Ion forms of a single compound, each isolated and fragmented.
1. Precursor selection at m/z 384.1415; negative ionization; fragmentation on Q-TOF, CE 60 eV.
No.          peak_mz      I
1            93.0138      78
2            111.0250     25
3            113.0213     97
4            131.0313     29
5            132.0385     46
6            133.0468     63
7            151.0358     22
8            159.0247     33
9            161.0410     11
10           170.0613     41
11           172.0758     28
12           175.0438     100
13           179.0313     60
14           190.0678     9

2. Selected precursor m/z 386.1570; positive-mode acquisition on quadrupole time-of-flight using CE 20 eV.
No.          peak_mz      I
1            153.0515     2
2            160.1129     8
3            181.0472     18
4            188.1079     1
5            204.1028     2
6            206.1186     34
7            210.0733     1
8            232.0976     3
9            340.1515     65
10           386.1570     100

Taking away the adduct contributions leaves 385.1488 from 384.1415 as [M-H]-, 385.1497 from 386.1570 as [M+H]+.
Which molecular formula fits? C22H21F2NO3. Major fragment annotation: from the [M+H]+ precursor, 340.1515 C21H20F2NO+, 181.0472 C10H7F2O+. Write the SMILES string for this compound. c1(F)ccc(F)cc1C1CC1C(=O)N1CCC(C(=O)O)(c2ccccc2)CC1. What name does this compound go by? 1-[2-(2,5-difluorophenyl)cyclopropanecarbonyl]-4-phenylpiperidine-4-carboxylic acid.
